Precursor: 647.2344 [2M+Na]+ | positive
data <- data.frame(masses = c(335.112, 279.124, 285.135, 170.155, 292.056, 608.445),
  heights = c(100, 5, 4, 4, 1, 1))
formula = C16H16N4O3
groups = amide, alcohol, benzene ring, pyrazole
name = N-[(1S,2R,3R)-3-hydroxy-2-(1H-pyrazol-1-yl)cyclobutyl]-2-methyl-1,3-benzoxazole-4-carboxamide
smiles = n1cccn1C1C(O)CC1NC(=O)c1cccc2oc(C)nc12
instrument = Bruker timsTOF Pro 2
collision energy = 60 eV
ccs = 253.5
